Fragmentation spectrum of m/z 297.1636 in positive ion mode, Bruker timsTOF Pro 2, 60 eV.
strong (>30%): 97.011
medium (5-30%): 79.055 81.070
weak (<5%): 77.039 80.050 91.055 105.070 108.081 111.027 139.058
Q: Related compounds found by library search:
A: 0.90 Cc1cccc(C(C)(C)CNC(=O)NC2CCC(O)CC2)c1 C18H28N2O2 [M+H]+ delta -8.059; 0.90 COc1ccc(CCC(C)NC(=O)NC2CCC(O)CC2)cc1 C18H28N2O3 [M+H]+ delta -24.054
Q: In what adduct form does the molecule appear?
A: [M+H]+
Q: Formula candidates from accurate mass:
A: C13H18F2N6 (+0.8 ppm), C15H24N2O2S (+1.6 ppm), C12H25FN2O3S (-2.3 ppm), C13H23F3N2S (+9.9 ppm); 24 CHNOPSFCl formulas within 10 ppm
Q: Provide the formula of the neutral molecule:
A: C15H24N2O2S
Q: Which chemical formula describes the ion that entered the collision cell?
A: C15H25N2O2S+
Q: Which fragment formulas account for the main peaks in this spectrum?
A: 111.027 C6H7S+; 108.081 C7H10N+; 97.011 C5H5S+; 81.070 C6H9+; 79.055 C6H7+; 77.039 C6H5+
Q: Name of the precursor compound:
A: 1-(4-hydroxycyclohexyl)-3-[2-methyl-3-(thiophen-2-yl)propyl]urea
Q: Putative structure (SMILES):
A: CC(CNC(=O)NC1CCC(O)CC1)Cc1cccs1
